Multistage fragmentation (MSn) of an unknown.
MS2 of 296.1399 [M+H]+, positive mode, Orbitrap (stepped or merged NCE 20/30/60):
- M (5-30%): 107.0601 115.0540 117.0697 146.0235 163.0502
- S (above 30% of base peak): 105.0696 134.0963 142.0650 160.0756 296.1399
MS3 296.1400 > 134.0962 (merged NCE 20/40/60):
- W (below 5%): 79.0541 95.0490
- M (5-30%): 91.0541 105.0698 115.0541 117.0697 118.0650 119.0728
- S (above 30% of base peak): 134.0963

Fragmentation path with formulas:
C17H18N3O2+ -(C8H6N2O2)-> C9H12N+
{"formula": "C17H17N3O2", "smiles": "NC(=O)c1ccc(NC(=O)N2CCc3ccccc3C2)cc1"}
